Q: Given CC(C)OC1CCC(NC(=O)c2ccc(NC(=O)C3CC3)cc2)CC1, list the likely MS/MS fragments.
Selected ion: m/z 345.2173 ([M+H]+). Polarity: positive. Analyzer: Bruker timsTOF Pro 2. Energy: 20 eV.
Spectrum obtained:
# >30%
285.160	188.072
# 5-30%
345.218	205.098
# <5%
303.171	120.045
